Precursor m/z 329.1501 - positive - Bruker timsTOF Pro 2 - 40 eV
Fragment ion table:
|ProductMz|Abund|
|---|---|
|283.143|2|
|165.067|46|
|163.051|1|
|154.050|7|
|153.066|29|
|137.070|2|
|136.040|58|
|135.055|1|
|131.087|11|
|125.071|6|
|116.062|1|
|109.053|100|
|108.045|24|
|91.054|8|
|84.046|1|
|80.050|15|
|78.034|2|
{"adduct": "[M+H]+", "formula": "C18H20N2O4", "smiles": "CCC(CNC(=O)c1ccn(C)c(=O)c1)(C(=O)O)c1ccccc1"}
